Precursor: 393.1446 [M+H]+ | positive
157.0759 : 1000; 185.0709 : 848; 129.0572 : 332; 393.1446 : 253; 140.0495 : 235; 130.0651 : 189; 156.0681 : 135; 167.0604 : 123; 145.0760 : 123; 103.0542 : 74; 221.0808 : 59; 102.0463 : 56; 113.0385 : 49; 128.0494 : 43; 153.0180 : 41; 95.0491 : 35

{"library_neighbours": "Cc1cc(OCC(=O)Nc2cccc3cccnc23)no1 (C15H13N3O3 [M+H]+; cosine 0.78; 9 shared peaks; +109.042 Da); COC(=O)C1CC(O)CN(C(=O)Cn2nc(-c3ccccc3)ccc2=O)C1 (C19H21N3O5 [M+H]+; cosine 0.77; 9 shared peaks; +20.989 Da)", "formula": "C22H20N2O5", "fragments": "185.0709 C11H9N2O+; 157.0759 C10H9N2+; 129.0572 C9H7N+", "smiles": "CC1(C)CC(=O)c2c(O)cc(OCC(=O)Nc3cccc4ncccc34)cc2O1", "instrument": "Orbitrap ID-X, MSn scans merged into one pseudo-MS2", "collision_energy": "stepped or merged NCE 20/40/45/60"}
